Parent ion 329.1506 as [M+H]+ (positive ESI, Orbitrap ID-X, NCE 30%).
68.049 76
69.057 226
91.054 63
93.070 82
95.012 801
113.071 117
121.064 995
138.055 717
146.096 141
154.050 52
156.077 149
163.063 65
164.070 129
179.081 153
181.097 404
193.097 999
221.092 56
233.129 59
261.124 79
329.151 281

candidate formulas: C10H22ClFN6O3 (+2.2 ppm), C18H20N2O4 (+3.1 ppm), C12H22F2N2O6 (-3.9 ppm); 23 CHNOPSFCl formulas within 5 ppm
formula: C18H20N2O4
smiles: Cc1ccccc1OCC(=O)N1CCN(C(=O)c2ccco2)CC1
name: 1-[4-(furan-2-carbonyl)piperazin-1-yl]-2-(2-methylphenoxy)ethanone
